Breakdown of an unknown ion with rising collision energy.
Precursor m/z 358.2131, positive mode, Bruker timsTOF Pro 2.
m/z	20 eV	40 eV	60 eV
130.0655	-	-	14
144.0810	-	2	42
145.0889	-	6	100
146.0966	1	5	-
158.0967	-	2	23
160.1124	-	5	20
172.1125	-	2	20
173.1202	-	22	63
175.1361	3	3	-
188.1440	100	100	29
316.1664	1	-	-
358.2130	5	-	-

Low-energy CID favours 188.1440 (C13H18N+), whereas high-energy CID favours 145.0889 (C10H11N+).
- By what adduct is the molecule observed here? [M+H]+
- what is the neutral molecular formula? C20H27N3O3
- What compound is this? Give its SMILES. COC1(c2nnc(CN3CCCc4cccc(C(C)C)c43)o2)CCOC1
- Identify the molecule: 1-{[5-(3-methoxyoxolan-3-yl)-1,3,4-oxadiazol-2-yl]methyl}-8-(propan-2-yl)-1,2,3,4-tetrahydroquinoline
